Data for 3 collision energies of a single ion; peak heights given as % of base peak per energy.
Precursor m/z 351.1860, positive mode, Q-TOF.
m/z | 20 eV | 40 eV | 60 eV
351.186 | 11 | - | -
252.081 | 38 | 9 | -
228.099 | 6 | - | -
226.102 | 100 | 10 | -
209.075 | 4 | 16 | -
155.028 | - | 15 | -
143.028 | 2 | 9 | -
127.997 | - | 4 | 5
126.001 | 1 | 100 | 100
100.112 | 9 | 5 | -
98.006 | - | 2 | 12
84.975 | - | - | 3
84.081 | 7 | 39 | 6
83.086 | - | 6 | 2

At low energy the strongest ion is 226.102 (C10H16N3OS+), but at high energy 126.001 (C5H4NOS+) outgrows it.
1. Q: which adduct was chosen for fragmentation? [M+H]+
2. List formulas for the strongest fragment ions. 252.081 C11H14N3O2S+; 226.102 C10H16N3OS+; 209.075 C10H13N2OS+; 155.028 C6H7N2OS+; 126.001 C5H4NOS+; 98.006 C4H4NS+; 84.081 C5H10N+
3. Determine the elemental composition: C17H26N4O2S
4. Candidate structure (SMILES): Cc1nc(C(=O)N2CCC(NC(=O)NC3CCCCC3)CC2)cs1
